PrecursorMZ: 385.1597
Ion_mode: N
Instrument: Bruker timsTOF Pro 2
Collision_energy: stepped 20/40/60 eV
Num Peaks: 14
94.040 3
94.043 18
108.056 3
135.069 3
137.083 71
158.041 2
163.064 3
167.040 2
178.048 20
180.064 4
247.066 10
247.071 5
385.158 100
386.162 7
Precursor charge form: [M-H]-
Determine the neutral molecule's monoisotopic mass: 386.1667
Proposed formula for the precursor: C19H19F2N6O-
Main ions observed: 247.071 C13H9F2N2O-, 178.048 C10H6F2N-, 137.083 C6H9N4-
Fragment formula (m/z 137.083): C6H9N4-
The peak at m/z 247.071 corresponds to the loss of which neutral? C6H10N4
What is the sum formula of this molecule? C19H20F2N6O
In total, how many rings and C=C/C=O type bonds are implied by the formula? 12
Which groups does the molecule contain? amide, aniline nitrogen, benzene ring, pyrazole, pyrimidine, aryl fluoride
Proposed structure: Cc1nn(-c2ccc(F)cc2F)c(C)c1CC(=O)NCCNc1ncccn1
